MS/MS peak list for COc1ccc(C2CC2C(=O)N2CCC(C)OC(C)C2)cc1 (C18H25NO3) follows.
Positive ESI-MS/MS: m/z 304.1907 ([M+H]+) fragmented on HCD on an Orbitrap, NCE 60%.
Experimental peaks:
#m/z|height
70.0648|0.089
88.0753|0.129
91.0538|0.320
115.0538|0.167
131.0488|0.129
132.0565|0.298
142.0410|0.210
144.0566|0.096
147.0800|0.191
157.0644|0.083
160.0515|1.000
175.0751|0.140
